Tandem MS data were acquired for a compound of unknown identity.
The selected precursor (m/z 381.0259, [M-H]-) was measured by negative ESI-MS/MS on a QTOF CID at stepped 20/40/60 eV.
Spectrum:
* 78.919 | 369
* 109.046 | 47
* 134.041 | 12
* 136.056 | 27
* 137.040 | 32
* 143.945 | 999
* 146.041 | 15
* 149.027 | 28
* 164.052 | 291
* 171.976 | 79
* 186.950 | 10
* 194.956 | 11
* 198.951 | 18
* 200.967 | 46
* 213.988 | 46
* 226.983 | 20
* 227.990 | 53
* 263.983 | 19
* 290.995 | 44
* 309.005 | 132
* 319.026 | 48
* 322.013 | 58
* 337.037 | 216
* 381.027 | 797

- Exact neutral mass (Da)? 382.0328
- Precursor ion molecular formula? C16H15BrFN2O3-
- Assign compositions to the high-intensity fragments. 337.037 C15H15BrFN2O-; 319.026 C15H13BrFN2-; 309.005 C13H11BrFN2O-; 227.990 C8H9BrN2O-; 171.976 C6H7BrN-; 164.052 C9H7FNO-; 143.945 C4H3BrN-; 78.919 Br-
- Formula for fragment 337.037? C15H15BrFN2O-
- What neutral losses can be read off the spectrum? CO2 (carbon dioxide) to 337.037
- Substructure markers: 78.919 = bromide
- What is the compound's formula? C16H16BrFN2O3
- Sum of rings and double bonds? 9
- Structural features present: carboxylic acid, amide, benzene ring, aryl fluoride, aryl bromide
- What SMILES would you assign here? CCn1cc(Br)cc1C(=O)N(CC(=O)O)Cc1ccc(F)cc1
